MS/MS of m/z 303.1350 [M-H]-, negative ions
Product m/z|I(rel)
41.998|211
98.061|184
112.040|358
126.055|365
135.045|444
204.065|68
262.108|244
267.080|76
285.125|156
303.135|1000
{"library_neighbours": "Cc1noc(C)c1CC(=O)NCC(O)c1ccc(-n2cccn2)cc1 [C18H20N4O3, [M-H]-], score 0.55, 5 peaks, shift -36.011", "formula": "C16H20N2O4", "fragments": "262.108 C14H16NO4-, 135.045 C8H7O2-, 126.055 C6H8NO2-, 112.040 C5H6NO2-, 41.998 CNO-", "smiles": "Cc1noc(C)c1CC(=O)NCC1(O)CCCc2occc21", "name": "2-(3,5-dimethyl-1,2-oxazol-4-yl)-N-[(4-hydroxy-4,5,6,7-tetrahydro-1-benzofuran-4-yl)methyl]acetamide", "instrument": "Orbitrap ID-X", "collision_energy": "NCE 20%"}
